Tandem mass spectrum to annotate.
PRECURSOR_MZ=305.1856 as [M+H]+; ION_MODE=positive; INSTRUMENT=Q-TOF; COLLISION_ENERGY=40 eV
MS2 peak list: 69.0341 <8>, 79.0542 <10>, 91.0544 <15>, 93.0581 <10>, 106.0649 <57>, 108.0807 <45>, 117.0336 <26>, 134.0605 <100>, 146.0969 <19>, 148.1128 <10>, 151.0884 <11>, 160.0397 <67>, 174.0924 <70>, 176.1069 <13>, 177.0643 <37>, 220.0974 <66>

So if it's [M+H]+, the molecule itself is 305.1856 - 1.0073 = 304.1783 Da.
Candidates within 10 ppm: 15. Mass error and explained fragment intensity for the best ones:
C17H24N2O3 -1.2 ppm, 100%
C10H24N8OS -3.5 ppm, 65%
C13H20N8O +7.6 ppm, 88%
C15H21FN6 -9.4 ppm, 78%
Second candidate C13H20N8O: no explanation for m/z 220.0974. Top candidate C17H24N2O3: C12H14NO3+.
Top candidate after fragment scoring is C17H24N2O3 at -1.2 ppm with RDBE 7.
Reading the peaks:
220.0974 C12H14NO3+, loss of C5H11N
177.0643 C9H9N2O2+, loss of C8H16O
174.0924 C11H12NO+, loss of C6H13NO2
160.0397 C9H6NO2+, loss of C8H19NO
134.0605 C8H8NO+, loss of C9H17NO2
108.0807 C7H10N+, loss of C10H15NO3
106.0649 C7H8N+, loss of C10H17NO3
Assign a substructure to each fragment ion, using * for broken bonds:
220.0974 *OC(CC)C(=O)Nc1cc(C(*)=O)ccc1C
177.0643 *C(=O)Nc1cc(C(N)=O)ccc1C
174.0924 *c1ccc(C)c(NC(=O)C(*)CC)c1
160.0397 *C(=O)Nc1cc(C(*)=O)ccc1C
Compound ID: 3-[2-(cyclopentyloxy)butanamido]-4-methylbenzamide; molecular formula C17H24N2O3; SMILES CCC(OC1CCCC1)C(=O)Nc1cc(C(N)=O)ccc1C
